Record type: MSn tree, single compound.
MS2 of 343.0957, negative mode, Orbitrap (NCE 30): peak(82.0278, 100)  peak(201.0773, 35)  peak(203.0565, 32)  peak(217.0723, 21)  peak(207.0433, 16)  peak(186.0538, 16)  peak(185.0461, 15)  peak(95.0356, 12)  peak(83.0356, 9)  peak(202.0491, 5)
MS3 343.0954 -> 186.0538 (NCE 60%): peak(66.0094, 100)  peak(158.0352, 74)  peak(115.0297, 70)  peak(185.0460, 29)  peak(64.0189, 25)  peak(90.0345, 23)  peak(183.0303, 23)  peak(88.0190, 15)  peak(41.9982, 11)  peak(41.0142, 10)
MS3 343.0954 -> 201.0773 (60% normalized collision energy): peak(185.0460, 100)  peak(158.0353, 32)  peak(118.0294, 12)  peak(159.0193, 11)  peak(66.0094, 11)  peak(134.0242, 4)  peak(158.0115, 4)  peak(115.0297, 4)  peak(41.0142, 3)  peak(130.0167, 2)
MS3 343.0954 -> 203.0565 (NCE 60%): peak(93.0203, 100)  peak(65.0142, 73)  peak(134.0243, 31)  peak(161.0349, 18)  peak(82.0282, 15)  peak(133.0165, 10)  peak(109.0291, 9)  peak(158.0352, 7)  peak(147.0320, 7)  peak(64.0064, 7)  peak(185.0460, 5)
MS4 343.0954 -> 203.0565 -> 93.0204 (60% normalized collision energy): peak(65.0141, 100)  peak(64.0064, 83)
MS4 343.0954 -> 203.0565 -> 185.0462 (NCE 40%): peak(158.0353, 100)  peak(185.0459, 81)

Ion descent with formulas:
C17H16ClN4O2- -(C8H10ClO)-> C9H6N4O-
C17H16ClN4O2- -(C7H7ClO)-> C10H9N4O-
C17H16ClN4O2- -(C8H9Cl)-> C9H7N4O2- -(H2O)-> C9H5N4O-
What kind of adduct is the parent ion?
[M-H]-
Neutral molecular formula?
C17H17ClN4O2
Identify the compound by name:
N-{2-[(4-chlorobenzyl)oxy]-3-methoxybenzyl}-4H-1,2,4-triazol-3-amine
Structure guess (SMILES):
COc1cccc(CNc2ncn[nH]2)c1OCc1ccc(Cl)cc1
